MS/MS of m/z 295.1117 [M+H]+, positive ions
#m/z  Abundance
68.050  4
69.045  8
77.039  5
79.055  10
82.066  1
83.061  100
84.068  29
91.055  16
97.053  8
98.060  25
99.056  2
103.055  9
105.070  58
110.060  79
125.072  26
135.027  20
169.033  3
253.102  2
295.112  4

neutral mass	294.1038
formula	C14H18N2O3S
fragments	125.072 C6H9N2O+; 110.060 C6H8NO+; 105.070 C8H9+; 98.060 C5H8NO+; 91.055 C7H7+; 84.068 C4H8N2+; 83.061 C4H7N2+; 79.055 C6H7+
diagnostic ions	91.055 = benzyl/tropylium, 77.039 = phenyl
smiles	CCc1ccccc1S(=O)(=O)NCc1oc(C)nc1C
instrument	Bruker timsTOF Pro 2
collision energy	40 eV
ccs	167.8
